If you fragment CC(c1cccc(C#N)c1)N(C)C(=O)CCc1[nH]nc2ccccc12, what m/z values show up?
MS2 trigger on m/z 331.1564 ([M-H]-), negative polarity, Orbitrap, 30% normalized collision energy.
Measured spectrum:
```
117.0453 Th, 10
143.0609 Th, 14
144.0813 Th, 19
171.0557 Th, 100
201.1027 Th, 9
202.0979 Th, 2
331.1555 Th, 5
```
